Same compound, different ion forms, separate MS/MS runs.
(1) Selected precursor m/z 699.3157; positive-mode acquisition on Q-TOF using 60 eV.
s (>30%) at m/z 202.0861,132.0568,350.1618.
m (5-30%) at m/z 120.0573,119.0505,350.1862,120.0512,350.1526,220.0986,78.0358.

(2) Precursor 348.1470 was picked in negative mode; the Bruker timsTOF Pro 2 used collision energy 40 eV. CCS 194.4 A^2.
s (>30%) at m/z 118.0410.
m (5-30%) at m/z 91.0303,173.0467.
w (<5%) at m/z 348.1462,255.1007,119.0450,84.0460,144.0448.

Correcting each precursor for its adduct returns 349.1542 from 699.3157 as [2M+H]+, 349.1543 from 348.1470 as [M-H]-.
1. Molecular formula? C19H19N5O2
2. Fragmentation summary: from the [M-H]- precursor, 173.0467 C8H5N4O-; 118.0410 C6H4N3-
3. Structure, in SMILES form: O=C(NCc1nnc2ccccn12)c1cccc(CN2CCCC2=O)c1
